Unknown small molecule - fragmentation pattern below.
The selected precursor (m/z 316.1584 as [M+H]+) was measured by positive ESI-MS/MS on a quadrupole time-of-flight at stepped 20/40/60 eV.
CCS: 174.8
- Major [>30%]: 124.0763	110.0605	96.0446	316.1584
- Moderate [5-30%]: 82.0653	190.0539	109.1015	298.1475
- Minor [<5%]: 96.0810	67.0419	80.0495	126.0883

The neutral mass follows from [M+H]+ as 316.1584 - 1.0073 = 315.1511 Da.
How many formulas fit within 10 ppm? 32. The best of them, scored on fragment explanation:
C13H19F2N5O2 +1.4 ppm, 99%
C15H25NO4S +2.2 ppm, 99%
C16H18FN5O +5.0 ppm, 99%
C15H22FNO5 +9.3 ppm, 95%
C12H21N5O5 -10.0 ppm, 95%
No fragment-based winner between C15H25NO4S and C13H19F2N5O2; C15H25NO4S is assigned (+2.2 ppm, RDBE 4).
Fragment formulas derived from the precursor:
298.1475 C15H24NO3S+, loss of water (H2O)
190.0539 C7H12NO3S+, loss of C8H14O
124.0763 C7H10NO+, loss of C8H16O3S
110.0605 C6H8NO+, loss of C9H18O3S
109.1015 C8H13+, loss of C7H13NO4S
96.0446 C5H6NO+, loss of C10H20O3S
82.0653 C5H8N+, loss of C10H18O4S
Structural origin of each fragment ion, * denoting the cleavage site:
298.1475 *C1(CS(=O)(=O)Cc2c(CC)noc2C)CCC(C)CC1
190.0539 *S(=O)(=O)Cc1c(CC)noc1C
124.0763 *Cc1c(CC)noc1C
110.0605 *c1c(CC)noc1C
Record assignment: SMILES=CCc1noc(C)c1CS(=O)(=O)CC1(O)CCC(C)CC1; formula=C15H25NO4S
